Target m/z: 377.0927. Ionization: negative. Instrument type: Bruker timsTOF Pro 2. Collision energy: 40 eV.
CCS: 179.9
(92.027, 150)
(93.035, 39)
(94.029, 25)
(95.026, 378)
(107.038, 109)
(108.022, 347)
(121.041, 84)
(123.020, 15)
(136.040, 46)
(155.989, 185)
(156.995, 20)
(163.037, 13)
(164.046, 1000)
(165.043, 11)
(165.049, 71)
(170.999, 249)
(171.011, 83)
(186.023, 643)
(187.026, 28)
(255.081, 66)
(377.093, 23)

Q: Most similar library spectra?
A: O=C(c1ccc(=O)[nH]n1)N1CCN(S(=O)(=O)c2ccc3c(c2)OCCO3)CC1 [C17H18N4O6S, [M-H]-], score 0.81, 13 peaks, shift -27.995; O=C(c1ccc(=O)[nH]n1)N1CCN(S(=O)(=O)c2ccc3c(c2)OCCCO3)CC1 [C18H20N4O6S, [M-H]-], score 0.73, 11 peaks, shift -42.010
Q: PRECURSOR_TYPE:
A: [M-H]-
Q: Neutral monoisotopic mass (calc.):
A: 378.0998
Q: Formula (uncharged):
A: C16H18N4O5S
Q: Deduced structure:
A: COc1ccc(S(=O)(=O)N2CCN(C(=O)c3ccc(=O)[nH]n3)CC2)cc1
